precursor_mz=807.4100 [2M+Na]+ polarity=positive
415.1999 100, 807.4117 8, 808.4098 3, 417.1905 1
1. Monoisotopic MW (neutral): 392.2100
2. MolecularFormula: C24H28N2O3
3. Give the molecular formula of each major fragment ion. 415.1999 C24H28N2NaO3+
4. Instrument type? Bruker timsTOF Pro 2
5. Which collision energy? 20 eV
6. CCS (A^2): 280.8
